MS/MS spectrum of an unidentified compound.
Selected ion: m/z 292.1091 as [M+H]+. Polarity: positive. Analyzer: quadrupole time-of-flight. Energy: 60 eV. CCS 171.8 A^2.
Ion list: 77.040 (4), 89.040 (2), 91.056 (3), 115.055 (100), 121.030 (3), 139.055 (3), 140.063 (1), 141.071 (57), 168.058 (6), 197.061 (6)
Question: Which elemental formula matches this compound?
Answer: C17H13N3O2
Question: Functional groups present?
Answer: amide; benzene ring; pyrimidine
Question: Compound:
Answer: 4-phenoxy-N-(pyrimidin-2-yl)benzamide
Question: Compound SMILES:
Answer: O=C(Nc1ncccn1)c1ccc(Oc2ccccc2)cc1
